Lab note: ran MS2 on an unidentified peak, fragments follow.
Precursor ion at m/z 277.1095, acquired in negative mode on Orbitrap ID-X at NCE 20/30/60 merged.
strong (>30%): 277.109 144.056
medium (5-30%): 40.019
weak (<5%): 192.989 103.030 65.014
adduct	[M-H]-
neutral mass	278.1168
precursor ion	C16H13N4O-
fragments	144.056 C8H6N3-, 65.014 C3HN2-, 40.019 C2H2N-
formula	C16H14N4O
rdbe	12
groups	amide, benzene ring, pyridine, pyrazole
smiles	O=C(NCc1ccccc1)c1cc(-c2ccncc2)n[nH]1
